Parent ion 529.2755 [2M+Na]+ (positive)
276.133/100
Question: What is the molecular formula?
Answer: C12H19N3O3
Question: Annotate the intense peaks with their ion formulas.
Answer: 276.133 C12H19N3NaO3+
Question: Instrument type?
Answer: Bruker timsTOF Pro 2
Question: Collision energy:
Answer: 40 eV
Question: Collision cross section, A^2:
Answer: 227.8
